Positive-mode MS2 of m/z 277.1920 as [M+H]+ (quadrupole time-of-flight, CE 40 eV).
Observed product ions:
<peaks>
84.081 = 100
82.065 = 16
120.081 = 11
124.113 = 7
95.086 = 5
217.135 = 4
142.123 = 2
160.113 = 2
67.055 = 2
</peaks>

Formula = C16H24N2O2
Smiles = Cc1ccccc1NC(=O)CN1CCCC1CC(C)O
